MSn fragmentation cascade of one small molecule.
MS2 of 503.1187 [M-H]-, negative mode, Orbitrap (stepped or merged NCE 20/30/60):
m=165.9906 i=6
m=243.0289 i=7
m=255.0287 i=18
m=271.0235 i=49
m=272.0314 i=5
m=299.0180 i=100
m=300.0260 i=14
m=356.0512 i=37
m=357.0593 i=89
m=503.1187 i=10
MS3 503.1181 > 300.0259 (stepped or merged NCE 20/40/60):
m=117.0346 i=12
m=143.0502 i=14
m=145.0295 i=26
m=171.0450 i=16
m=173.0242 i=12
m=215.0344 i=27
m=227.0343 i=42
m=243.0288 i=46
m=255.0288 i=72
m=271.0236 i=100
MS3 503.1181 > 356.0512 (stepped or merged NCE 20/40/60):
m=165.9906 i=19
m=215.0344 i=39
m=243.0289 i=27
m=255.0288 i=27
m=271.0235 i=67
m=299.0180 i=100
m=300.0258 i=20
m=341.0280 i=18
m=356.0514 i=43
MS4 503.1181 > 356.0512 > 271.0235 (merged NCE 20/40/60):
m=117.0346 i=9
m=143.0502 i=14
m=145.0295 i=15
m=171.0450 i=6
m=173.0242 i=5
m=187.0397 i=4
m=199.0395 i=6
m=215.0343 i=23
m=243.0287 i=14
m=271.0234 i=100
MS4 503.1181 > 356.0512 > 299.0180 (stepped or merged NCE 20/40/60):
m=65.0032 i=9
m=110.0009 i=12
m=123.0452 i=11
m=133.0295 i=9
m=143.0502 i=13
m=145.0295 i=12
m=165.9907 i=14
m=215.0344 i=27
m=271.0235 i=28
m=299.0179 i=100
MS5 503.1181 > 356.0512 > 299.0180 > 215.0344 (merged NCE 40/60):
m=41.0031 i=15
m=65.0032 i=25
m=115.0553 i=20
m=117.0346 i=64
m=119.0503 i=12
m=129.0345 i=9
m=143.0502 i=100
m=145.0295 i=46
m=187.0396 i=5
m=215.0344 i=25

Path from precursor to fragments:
C24H23O12- -(C9H15O5)-> C15H8O7-
C24H23O12- -(C6H11O4)-> C18H12O8- -(C4H5O2)-> C14H7O6-
C24H23O12- -(C6H11O4)-> C18H12O8- -(C3H5O)-> C15H7O7- -(C3O3)-> C12H7O4-
- What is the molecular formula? C24H24O12
- Which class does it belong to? Flavonoids / Flavonoid glycosides
- What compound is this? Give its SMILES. COc1cc(O)c2c(=O)c(OC3OC(C)C(O)C(O)C3O)c(-c3ccc(O)cc3)oc2c1OC(C)=O
